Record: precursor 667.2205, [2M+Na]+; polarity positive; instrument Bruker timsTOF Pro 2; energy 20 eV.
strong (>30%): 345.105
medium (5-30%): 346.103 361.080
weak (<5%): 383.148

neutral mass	322.1140
formula	C19H18N2OS
precursor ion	C38H36N4NaO2S2+
